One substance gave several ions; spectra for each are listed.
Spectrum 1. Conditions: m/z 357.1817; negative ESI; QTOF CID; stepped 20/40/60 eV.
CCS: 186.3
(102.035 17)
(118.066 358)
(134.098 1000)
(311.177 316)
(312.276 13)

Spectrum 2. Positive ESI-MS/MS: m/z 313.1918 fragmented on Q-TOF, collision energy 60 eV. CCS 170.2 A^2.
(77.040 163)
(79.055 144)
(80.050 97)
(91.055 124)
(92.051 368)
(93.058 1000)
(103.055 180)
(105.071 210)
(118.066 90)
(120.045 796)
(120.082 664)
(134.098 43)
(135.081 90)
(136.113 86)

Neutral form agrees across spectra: 312.1835 from 357.1817 as [M+HCOO]-; 312.1845 from 313.1918 as [M+H]+.
{"formula": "C19H24N2O2", "fragments": "from the [M+H]+ precursor, 120.082 C8H10N+, 120.045 C7H6NO+, 105.071 C8H9+, 93.058 C6H7N+, 92.051 C6H6N+", "smiles": "COc1ccc(CCNC(=O)C(c2ccncc2)C(C)C)cc1"}
